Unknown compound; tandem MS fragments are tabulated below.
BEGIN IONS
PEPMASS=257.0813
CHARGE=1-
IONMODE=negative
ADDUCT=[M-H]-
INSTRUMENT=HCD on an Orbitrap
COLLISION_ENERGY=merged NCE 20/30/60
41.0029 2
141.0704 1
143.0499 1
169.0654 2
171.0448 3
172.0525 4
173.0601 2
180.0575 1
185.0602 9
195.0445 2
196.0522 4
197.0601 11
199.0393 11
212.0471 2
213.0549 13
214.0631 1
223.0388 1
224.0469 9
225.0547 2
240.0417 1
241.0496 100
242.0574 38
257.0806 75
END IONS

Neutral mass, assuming [M-H]-: 257.0813 + 1.0073 = 258.0886 Da.
12 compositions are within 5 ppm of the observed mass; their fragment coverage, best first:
C15H14O4 -2.5 ppm, 100%
C6H16FN4O4P -2.9 ppm, 100%
C7H16ClFN4O3 -3.6 ppm, 99%
C13H16F2OS -1.6 ppm, 82%
C7H18N2O6S +0.1 ppm, 69%
Fragment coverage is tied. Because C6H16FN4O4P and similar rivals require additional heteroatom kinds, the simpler C15H14O4 is chosen (-2.5 ppm; RDBE 9).
Explaining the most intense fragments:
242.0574 C14H10O4-, loss of a methyl radical (CH3)
241.0496 C14H9O4-, loss of CH4
224.0469 C14H8O3-, loss of CH5O
213.0549 C13H9O3-, loss of C2H4O
197.0601 C13H9O2-, loss of C2H4O2
196.0522 C13H8O2-, loss of C2H5O2
Substructure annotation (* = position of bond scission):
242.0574 *Oc1cc(C=Cc2cc(O)cc(O)c2)ccc1O
241.0496 *Oc1cc(C=Cc2cc(O)cc(O)c2)ccc1O
Spectrum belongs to Isorhapontigenin (C15H14O4); structure given as COc1cc(C=Cc2cc(O)cc(O)c2)ccc1O.
Predicted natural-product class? Shikimates and Phenylpropanoids > Stilbenoids > Monomeric stilbenes
